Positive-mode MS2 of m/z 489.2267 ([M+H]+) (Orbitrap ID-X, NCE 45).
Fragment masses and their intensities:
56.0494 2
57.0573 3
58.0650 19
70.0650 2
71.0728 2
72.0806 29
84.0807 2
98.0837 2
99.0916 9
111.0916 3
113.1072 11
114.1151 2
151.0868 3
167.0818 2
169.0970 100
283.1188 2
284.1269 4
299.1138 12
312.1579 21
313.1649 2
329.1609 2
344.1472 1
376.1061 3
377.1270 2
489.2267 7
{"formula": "C23H32N6O4S", "rdbe": "11", "groups": "tertiary amine, sulfonamide, benzene ring, piperazine, imidazole", "name": "2-[2-ethoxy-5-(4-ethylpiperazin-1-yl)sulfonylphenyl]-5-methyl-7-propyl-1H-imidazo[5,1-f][1,2,4]triazin-4-one", "smiles": "CCOc1ccc(S(=O)(=O)N2CCN(CC)CC2)cc1-c1nc(=O)c2c(C)nc(CCC)n2[nH]1"}
